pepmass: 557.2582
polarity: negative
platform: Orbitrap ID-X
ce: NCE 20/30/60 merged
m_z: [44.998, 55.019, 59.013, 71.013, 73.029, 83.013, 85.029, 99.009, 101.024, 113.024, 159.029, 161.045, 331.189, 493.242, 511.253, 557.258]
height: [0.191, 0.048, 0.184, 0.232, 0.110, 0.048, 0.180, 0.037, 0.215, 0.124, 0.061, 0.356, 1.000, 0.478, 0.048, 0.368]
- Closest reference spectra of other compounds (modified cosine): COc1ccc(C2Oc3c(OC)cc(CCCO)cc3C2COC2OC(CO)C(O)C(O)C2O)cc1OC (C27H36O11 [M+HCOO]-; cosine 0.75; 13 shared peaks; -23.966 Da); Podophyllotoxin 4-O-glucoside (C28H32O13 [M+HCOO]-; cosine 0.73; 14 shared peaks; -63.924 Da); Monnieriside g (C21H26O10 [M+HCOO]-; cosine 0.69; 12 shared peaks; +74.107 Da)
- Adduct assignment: [M+HCOO]-
- MONOISOTOPIC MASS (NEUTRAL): 512.2621
- Possible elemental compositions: C19H40ClF3N4O6 (+2.2 ppm), C24H41N4O4PS (+2.7 ppm), C26H40O10 (-4.2 ppm); 114 CHNOPSFCl formulas within 5 ppm
- Which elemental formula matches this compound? C26H40O10
- MS2 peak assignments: 493.242 C26H37O9-; 331.189 C20H27O4-; 161.045 C6H9O5-; 101.024 C4H5O3-; 85.029 C4H5O2-; 71.013 C3H3O2-; 59.013 C2H3O2-; 44.998 CHO2-
- Class-specific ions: 113.024 = hexuronic-acid or hexose ring fragment, 59.013 = acetate or sugar cross-ring ion
- What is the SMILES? CC12CCC(OC3OC(CO)C(O)C(O)C3O)C(C)(CO)C1CCC(=C)C2CC=C1C(=O)OCC1O
- Exam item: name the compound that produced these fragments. 3-O-beta-D-Glucopyranosylandrographolide
- Documented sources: Andrographis paniculata
